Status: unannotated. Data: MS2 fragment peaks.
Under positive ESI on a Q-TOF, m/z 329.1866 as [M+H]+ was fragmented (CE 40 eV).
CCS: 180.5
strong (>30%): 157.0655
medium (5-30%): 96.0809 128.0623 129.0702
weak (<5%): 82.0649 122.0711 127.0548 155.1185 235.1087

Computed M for [M+H]+: 329.1866 - 1.0073 = 328.1793
The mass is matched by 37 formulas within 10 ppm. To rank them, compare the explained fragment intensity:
C19H24N2O3 +1.9 ppm, 99%
C17H21FN6 -5.6 ppm, 99%
C9H22F2N8O3 +3.1 ppm, 93%
C19H24F4 -6.4 ppm, 87%
C10H26FN6O3P +1.6 ppm, 79%
Fragment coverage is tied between C19H24N2O3 and C17H21FN6; the assignment is C19H24N2O3 (+1.9 ppm, RDBE 9).
How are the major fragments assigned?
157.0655 C11H9O+, loss of C8H16N2O2
129.0702 C10H9+, loss of C9H16N2O3
128.0623 C10H8+, loss of C9H17N2O3
127.0548 C10H7+, loss of C9H18N2O3
96.0809 C6H10N+, loss of C13H15NO3
Parts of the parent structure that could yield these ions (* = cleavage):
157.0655 *C(=O)c1ccc2c(c1)CCC=C2
129.0702 *c1ccc2c(c1)CCC=C2
128.0623 *c1ccc2c(c1)CCC=C2
127.0548 *c1ccc2c(c1)CCC=C2
Identity: 2-[1-(7,8-dihydronaphthalene-2-carbonyl)-3-hydroxypiperidin-3-yl]-N-methylacetamide, C19H24N2O3, structure CNC(=O)CC1(O)CCCN(C(=O)c2ccc3c(c2)CCC=C3)C1.
